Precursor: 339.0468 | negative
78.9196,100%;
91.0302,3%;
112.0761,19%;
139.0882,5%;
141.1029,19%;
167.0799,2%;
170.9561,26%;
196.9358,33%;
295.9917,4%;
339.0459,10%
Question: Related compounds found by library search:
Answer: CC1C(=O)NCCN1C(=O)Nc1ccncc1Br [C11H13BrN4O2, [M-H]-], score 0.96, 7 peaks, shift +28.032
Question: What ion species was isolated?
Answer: [M-H]-
Question: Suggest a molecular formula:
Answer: C13H17BrN4O2
Question: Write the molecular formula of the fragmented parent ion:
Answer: C13H16BrN4O2-
Question: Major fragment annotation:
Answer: 196.9358 C6H2BrN2O-, 170.9561 C5H4BrN2-, 141.1029 C7H13N2O-, 112.0761 C6H10NO-, 78.9196 Br-
Question: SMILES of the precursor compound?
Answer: CC(C)C1C(=O)NCCN1C(=O)Nc1ccncc1Br
Question: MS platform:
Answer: Bruker timsTOF Pro 2
Question: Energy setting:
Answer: 40 eV
Question: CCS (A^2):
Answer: 168.4
